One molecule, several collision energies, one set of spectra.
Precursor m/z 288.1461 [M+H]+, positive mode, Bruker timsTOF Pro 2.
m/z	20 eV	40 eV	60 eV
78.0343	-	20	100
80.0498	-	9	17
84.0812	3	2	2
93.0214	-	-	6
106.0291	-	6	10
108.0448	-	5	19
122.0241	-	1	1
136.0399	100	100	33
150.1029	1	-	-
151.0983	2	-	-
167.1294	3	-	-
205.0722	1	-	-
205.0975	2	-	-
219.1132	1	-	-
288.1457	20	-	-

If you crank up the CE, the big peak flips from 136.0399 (C7H6NO2+) to 78.0343 (C5H4N+).
Question: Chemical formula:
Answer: C14H17N5O2
Question: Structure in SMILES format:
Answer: COc1ncccc1C(=O)N1CCCCC1c1nc[nH]n1
